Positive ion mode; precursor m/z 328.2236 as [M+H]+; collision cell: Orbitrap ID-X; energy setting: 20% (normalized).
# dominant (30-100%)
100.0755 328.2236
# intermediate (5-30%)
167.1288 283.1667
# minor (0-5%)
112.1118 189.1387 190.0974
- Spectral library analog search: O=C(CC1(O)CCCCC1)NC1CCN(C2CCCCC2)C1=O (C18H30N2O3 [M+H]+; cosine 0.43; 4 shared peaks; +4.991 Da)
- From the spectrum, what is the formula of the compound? C16H29N3O4
- How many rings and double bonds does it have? 4
- Functional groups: carboxylic acid, amide, tertiary amine, piperazine, morpholine
- Putative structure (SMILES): CC(C)CC(C(=O)O)N1CCN(C(=O)CN2CCOCC2)CC1
